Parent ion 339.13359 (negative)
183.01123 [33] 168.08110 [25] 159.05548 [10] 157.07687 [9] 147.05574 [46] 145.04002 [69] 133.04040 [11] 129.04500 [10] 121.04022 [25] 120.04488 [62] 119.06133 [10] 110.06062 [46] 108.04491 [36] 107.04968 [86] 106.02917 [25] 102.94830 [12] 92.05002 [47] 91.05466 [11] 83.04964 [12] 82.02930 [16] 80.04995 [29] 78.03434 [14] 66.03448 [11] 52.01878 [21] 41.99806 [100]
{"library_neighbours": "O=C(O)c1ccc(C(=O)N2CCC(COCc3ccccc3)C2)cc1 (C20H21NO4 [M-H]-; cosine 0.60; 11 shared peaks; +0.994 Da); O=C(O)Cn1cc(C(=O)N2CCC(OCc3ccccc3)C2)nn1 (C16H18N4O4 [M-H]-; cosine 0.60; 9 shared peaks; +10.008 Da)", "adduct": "[M-H]-", "neutral_mass": "340.1423", "candidate_formulas": "C12H22F6N2S (+0.2 ppm), C10H19F3N8S (+0.9 ppm), C12H25FN4O2S2 (+1.7 ppm), C17H22F2N2OS (-3.6 ppm), C19H20N2O4 (-4.2 ppm); 34 CHNOPSFCl formulas within 5 ppm", "formula": "C19H20N2O4", "precursor_ion": "C19H19N2O4-", "fragments": "145.04002 C8H5N2O-, 120.04488 C7H6NO-, 107.04968 C7H7O-, 92.05002 C6H6N-, 41.99806 CNO-", "smiles": "c1ccccc1COCC1CCN(C(=O)c2cncc(C(=O)O)c2)C1", "instrument": "Orbitrap ID-X", "collision_energy": "NCE 60%"}
